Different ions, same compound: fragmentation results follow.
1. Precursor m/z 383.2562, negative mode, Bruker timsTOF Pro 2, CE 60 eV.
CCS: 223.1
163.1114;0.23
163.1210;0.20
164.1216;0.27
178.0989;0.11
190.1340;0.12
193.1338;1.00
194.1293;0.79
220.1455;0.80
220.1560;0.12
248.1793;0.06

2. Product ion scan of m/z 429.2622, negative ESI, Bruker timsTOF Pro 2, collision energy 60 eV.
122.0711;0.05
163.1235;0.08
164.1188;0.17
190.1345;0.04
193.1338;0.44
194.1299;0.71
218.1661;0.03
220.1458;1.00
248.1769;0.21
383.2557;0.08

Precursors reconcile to 384.2635 from 383.2562 as [M-H]-; 384.2640 from 429.2622 as [M+HCOO]-.
FORMULA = C21H32N6O
FRAGMENTS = from the [M-H]- precursor, 248.1793 C14H22N3O-, 178.0989 C9H12N3O-, 164.1216 C9H14N3-
SMILES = n1cnc(N2CCC(Nc3cc(COC)nc(C(C)(C)C)n3)CC2)cc1CC
NAME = 2-tert-butyl-N-[1-(6-ethylpyrimidin-4-yl)piperidin-4-yl]-6-(methoxymethyl)pyrimidin-4-amine
